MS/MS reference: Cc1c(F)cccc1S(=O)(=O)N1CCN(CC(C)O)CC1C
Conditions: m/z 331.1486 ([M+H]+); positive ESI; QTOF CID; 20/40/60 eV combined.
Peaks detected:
m/z|相対強度
70.0656|5
72.0814|3
84.0812|10
98.0848|16
102.0917|5
109.0452|3
113.1076|55
140.1310|3
313.1386|7
331.1490|100
